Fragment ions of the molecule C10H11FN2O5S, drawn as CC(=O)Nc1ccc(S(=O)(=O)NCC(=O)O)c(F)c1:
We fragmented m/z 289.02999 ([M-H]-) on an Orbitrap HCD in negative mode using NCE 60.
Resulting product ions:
m/z, intensidade %, atribuição
63.96192, 12, O2S-
64.96974, 41, HO2S-
82.02930, 9, 
90.03439, 38, C6H4N-
108.04495, 14, 
110.04062, 30, C6H5FN-
132.04486, 100, C8H6NO-
152.05101, 51, C8H7FNO-
